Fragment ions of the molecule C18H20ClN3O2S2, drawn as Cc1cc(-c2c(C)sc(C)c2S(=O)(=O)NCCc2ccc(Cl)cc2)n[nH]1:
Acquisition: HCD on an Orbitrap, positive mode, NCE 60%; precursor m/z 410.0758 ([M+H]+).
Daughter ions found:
255.0258 337
219.9886 220
207.0587 118
191.9937 254
191.0638 999
186.0041 121
182.0094 149
176.0403 131
174.0374 218
167.9937 656
164.0529 192
158.0838 196
150.0371 362
139.0309 151
117.0572 180
42.0338 121
